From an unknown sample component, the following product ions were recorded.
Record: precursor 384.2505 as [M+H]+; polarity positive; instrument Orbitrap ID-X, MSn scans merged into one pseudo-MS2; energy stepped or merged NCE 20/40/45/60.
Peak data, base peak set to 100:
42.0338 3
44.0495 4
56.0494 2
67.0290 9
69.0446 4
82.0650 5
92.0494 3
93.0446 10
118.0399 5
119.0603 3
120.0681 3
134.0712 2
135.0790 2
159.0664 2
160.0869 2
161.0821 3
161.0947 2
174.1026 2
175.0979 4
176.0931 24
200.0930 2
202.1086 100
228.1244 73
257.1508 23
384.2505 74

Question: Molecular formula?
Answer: C20H29N7O
Question: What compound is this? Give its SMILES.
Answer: Cc1nc(N2CCN(CC(=O)N3CCC(C)CC3)CC2)cc(-n2cccn2)n1
